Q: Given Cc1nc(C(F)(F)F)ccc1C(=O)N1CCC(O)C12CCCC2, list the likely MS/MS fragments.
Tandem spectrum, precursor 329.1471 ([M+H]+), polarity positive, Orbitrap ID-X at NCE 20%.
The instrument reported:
| m/e | Rel. Int. | assignment |
| :--- | :--- | :--- |
| 79.0541 | 13 | C6H7+ |
| 107.0854 | 21 | C8H11+ |
| 140.1069 | 5 | C8H14NO+ |
| 188.0318 | 11 | C8H5F3NO+ |
| 190.0475 | 4 | C8H7F3NO+ |
| 205.0582 | 5 | C8H8F3N2O+ |
| 311.1368 | 7 | C16H18F3N2O+ |
| 329.1471 | 100 | C16H20F3N2O2+ |
